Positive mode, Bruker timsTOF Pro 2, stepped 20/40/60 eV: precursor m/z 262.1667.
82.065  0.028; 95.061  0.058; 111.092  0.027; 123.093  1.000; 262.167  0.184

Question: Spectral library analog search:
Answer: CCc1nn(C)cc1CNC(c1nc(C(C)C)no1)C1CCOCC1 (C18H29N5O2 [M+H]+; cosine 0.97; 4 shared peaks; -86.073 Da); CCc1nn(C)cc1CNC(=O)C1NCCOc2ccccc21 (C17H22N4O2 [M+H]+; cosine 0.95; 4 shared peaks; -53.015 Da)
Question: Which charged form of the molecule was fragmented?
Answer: [M+H]+
Question: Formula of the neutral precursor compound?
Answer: C13H19N5O
Question: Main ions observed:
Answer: 123.093 C7H11N2+, 95.061 C5H7N2+
Question: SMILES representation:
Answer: CCOc1cc(NCc2cn(C)nc2CC)ncn1
